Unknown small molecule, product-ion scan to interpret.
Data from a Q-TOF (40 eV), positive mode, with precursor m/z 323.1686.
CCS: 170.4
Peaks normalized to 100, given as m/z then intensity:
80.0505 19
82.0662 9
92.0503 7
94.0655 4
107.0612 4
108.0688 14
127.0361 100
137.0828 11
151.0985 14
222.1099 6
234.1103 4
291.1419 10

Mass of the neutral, [M+H]+ basis: 323.1686 - 1.0073 = 322.1613 Da
Elemental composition C16H20F2N4O (+2.5 ppm, RDBE 8), picked from 28 formulas within 10 ppm.
Main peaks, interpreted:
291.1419 C15H17F2N4+, loss of methanol (CH4O)
222.1099 C13H14F2N+, loss of C3H7N3O
127.0361 C7H5F2+, loss of C9H16N4O
94.0655 C6H8N+, loss of C10H13F2N3O
82.0662 C5H8N+, loss of C11H13F2N3O
All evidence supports C16H20F2N4O with the connectivity COC1CN(CCCc2c(F)cccc2F)CC1c1c[nH]nn1.
